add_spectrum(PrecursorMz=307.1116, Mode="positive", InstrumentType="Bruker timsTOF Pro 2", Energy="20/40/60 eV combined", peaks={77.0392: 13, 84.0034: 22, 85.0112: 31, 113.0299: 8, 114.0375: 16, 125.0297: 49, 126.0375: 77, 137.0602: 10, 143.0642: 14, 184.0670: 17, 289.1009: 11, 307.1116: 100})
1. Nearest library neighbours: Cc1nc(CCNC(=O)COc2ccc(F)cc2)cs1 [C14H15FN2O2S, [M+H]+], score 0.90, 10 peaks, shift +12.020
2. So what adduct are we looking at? [M+H]+
3. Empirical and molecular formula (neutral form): C15H18N2O3S
4. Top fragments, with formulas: 289.1009 C15H17N2O2S+, 184.0670 C8H12N2OS+, 143.0642 C6H11N2S+, 137.0602 C8H9O2+, 126.0375 C6H8NS+, 125.0297 C6H7NS+, 114.0375 C5H8NS+, 77.0392 C6H5+
5. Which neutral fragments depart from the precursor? H2O (water) to 289.1009
6. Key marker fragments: 77.0392 = phenyl
7. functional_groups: amide; methoxy; benzene ring; thiazole
8. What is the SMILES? COc1ccc(OCC(=O)NCCc2csc(C)n2)cc1
9. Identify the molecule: 2-(4-methoxyphenoxy)-N-[2-(2-methyl-1,3-thiazol-4-yl)ethyl]acetamide
